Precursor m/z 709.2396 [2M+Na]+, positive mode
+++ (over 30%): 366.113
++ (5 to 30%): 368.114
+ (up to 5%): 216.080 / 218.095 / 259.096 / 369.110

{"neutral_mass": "343.1242", "formula": "C19H21NO3S", "smiles": "CCCS(=O)(=O)CC(=O)N1Cc2ccccc2-c2ccccc2C1", "instrument": "Bruker timsTOF Pro 2", "collision_energy": "60 eV", "ccs": "262.5"}
